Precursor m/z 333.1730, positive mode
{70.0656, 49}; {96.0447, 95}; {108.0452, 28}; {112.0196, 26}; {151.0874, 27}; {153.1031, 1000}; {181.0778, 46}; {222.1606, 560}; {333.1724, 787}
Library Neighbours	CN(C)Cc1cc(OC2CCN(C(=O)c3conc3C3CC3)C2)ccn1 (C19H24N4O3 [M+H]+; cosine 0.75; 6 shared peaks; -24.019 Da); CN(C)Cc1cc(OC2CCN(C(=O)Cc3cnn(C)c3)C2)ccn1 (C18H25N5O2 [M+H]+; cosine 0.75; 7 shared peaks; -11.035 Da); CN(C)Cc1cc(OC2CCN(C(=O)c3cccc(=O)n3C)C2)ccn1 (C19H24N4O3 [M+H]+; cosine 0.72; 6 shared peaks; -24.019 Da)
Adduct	[M+H]+
Formula	C17H21FN4O2
Fragments	222.1606 C12H20N3O+, 181.0778 C9H10FN2O+, 96.0447 C5H6NO+, 70.0656 C4H8N+
Diagnostic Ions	70.0656 = pyrrolinium (proline/pyrrolidine immonium)
Smiles	CN(C)Cc1cc(OC2CCN(C(=O)c3cc(F)c[nH]3)C2)ccn1
Instrument	Bruker timsTOF Pro 2
Collision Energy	20/40/60 eV combined
Ccs	175.8
